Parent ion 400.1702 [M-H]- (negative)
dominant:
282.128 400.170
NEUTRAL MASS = 401.1773
FORMULA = C21H27N3O3S
PRECURSOR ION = C21H26N3O3S-
SMILES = CN(C)c1ccc(S(=O)(=O)NCC2CCN(C(=O)Cc3ccccc3)C2)cc1
NAME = 4-(dimethylamino)-N-{[1-(2-phenylacetyl)pyrrolidin-3-yl]methyl}benzene-1-sulfonamide
INSTRUMENT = Bruker timsTOF Pro 2
COLLISION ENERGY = 20 eV
CCS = 204.1
